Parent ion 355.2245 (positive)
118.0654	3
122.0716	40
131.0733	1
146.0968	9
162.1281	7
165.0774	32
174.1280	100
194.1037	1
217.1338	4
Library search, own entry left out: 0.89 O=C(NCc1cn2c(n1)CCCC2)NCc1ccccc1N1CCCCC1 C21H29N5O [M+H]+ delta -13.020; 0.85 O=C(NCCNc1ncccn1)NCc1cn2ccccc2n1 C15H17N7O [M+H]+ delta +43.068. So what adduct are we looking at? [M+H]+. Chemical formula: C19H26N6O. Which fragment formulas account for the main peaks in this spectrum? 174.1280 C12H16N+, 165.0774 C7H9N4O+, 122.0716 C6H8N3+. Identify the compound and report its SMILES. O=C(NCc1ccccc1N1CCCCC1)NC1CCCn2ncnc21. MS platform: Bruker timsTOF Pro 2. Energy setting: 40 eV. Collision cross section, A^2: 186.5.
